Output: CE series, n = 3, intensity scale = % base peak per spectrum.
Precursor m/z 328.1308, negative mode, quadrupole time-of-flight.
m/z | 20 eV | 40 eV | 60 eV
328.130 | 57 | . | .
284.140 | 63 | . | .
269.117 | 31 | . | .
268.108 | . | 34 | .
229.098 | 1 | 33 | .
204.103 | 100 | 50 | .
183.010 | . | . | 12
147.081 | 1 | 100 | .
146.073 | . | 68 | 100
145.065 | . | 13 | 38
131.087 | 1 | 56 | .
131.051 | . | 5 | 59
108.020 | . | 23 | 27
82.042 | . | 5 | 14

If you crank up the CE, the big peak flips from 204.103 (C12H14NO2-) to 146.073 (C8H8N3-).
Which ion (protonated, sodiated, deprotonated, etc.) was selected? [M-H]-. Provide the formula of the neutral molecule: C17H19N3O4. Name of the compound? 2-{3-[1-(3-methoxy-4-methylphenyl)cyclopropaneamido]-1H-pyrazol-1-yl}acetic acid. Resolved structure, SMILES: COc1cc(C2(C(=O)Nc3ccn(CC(=O)O)n3)CC2)ccc1C.
